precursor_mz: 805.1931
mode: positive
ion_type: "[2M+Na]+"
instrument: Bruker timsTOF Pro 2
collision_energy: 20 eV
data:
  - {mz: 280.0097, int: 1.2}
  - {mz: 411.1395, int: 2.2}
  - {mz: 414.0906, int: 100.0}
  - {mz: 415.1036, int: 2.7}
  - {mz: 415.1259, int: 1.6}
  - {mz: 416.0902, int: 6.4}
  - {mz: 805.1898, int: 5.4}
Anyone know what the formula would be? C18H16ClF2N5O.
